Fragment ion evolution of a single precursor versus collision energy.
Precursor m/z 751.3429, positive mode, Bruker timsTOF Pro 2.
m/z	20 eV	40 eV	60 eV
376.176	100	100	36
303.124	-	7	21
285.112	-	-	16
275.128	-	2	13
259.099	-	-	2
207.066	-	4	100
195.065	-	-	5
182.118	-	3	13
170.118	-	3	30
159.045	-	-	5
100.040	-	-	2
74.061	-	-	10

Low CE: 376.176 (C20H26NO6+) most intense. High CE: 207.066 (C11H11O4+) most intense.
{"adduct": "[2M+H]+", "fragments": "376.176 C20H26NO6+; 303.124 C17H19O5+; 285.112 C17H17O4+; 275.128 C16H19O4+; 207.066 C11H11O4+; 182.118 C10H16NO2+; 170.118 C9H16NO2+; 74.061 C3H8NO+", "formula": "C20H25NO6", "smiles": "COc1c(C)c2c(c(O)c1CC=C(C)CCC(=O)N1CC(O)C1)C(=O)OC2"}
